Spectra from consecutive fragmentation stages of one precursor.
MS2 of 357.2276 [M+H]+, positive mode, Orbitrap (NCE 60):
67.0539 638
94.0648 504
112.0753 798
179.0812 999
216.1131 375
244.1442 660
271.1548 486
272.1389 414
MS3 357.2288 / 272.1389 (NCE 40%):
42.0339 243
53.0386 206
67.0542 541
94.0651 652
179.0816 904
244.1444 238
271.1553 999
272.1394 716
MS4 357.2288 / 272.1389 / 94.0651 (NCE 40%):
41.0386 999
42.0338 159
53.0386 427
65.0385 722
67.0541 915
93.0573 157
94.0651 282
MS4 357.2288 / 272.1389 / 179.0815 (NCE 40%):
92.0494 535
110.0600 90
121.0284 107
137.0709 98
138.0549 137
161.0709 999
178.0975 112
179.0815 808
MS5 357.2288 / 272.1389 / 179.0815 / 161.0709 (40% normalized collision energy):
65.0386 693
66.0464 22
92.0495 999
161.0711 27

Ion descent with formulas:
C20H29N4O2+, minus C5H11N gives C15H18N3O2+, minus C9H10N2O2 gives C6H8N+
Formula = C20H28N4O2
Class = Organoheterocyclic compounds / Furo2,3-dpyrimidines
Smiles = Cc1nc(N2CCCC(C(=O)NC3CCCC3)C2)c2c(C)c(C)oc2n1
Name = N-CYCLOPENTYL-1-{2,5,6-TRIMETHYLFURO[2,3-D]PYRIMIDIN-4-YL}PIPERIDINE-3-CARBOXAMIDE
